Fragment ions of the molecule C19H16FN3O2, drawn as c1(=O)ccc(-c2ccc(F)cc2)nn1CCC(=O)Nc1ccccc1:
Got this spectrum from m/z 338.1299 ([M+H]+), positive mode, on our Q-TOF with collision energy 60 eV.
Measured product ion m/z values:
s > 30 %:
191.062 [C10H8FN2O+]
m 5–30 %:
94.066 / 95.030 [C6H4F+] / 112.056 / 146.041 / 163.067 [C9H8FN2+] / 164.051 / 173.052 [C10H6FN2+]
w ≤ 5 %:
80.014 / 111.049 / 136.056 / 162.050
